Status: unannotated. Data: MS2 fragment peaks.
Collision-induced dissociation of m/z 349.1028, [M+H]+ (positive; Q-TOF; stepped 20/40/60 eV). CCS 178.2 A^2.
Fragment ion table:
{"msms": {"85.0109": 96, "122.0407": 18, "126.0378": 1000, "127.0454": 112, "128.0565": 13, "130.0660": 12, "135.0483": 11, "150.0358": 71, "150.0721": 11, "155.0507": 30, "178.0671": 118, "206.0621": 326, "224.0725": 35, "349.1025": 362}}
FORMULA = C17H17FN2O3S
SMILES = Cc1nc(C)c(COC(=O)c2cc(N3CCCC3=O)ccc2F)s1
NAME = (2,4-dimethyl-1,3-thiazol-5-yl)methyl 2-fluoro-5-(2-oxopyrrolidin-1-yl)benzoate
